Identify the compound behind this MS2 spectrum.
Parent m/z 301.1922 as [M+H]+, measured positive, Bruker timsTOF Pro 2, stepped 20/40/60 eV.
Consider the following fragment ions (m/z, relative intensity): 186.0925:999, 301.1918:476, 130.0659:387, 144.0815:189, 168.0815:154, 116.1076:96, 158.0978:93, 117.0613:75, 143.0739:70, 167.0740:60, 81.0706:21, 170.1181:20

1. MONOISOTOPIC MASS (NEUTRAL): 300.1838
2. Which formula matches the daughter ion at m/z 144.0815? C10H10N+
3. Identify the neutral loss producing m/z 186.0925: C6H13NO
4. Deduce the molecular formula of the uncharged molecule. C18H24N2O2
5. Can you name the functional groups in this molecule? amide, benzene ring, indole
6. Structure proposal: O=C(CCCc1c[nH]c2ccccc12)NCC1CCCOC1
